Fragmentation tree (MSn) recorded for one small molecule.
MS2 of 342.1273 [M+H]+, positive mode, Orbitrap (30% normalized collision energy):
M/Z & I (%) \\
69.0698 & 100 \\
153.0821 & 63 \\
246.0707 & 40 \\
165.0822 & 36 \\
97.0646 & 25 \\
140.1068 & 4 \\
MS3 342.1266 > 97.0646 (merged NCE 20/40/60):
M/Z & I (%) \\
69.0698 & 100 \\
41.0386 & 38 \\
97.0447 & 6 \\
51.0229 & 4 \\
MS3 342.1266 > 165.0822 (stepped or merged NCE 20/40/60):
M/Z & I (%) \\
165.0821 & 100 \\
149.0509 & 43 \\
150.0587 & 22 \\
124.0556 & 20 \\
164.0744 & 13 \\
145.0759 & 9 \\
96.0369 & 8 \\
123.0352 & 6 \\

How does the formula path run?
C15H21FN3O3S+ -(C9H12FN3O2S)-> C6H9O+
C15H21FN3O3S+ -(C6H11NO3S)-> C9H10FN2+
FORMULA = C15H20FN3O3S
SMILES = N1(CCNC(=O)C2CCCC2)c2cc(F)ccc2N(C)S1(=O)=O
